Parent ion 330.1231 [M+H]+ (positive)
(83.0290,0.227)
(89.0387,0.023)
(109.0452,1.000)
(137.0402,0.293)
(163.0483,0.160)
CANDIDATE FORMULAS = C10H21FN3O6P (+1.9 ppm), C15H15F4N3O (+2.1 ppm), C12H16FN5O5 (+6.9 ppm); 53 CHNOPSFCl formulas within 10 ppm
FORMULA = C15H15F4N3O
DIAGNOSTIC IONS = 109.0452 = fluorobenzyl
SMILES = Cc1ccc(C(=O)N(C)Cc2nccn2CC(F)(F)F)cc1F
NAME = 3-fluoro-N,4-dimethyl-N-{[1-(2,2,2-trifluoroethyl)-1H-imidazol-2-yl]methyl}benzamide
INSTRUMENT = Bruker timsTOF Pro 2
COLLISION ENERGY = 60 eV
CCS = 171.9
